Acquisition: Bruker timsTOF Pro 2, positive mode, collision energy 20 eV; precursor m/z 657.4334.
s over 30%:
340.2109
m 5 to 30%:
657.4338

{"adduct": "[2M+Na]+", "formula": "C17H27N5O"}
